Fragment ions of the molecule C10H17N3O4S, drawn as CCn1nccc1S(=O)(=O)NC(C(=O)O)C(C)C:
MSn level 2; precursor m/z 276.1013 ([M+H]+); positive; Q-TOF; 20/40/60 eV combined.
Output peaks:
strong (>30%): 202.0650 [C7H12N3O2S+] 230.0966 [C9H16N3O2S+] 276.1020 [C10H18N3O4S+]
medium (5-30%): 70.0659 [C4H8N+] 71.0738 [C4H9N+] 114.9963 [C3H3N2OS+] 130.9915 [C3H3N2O2S+] 159.0234 [C5H7N2O2S+]
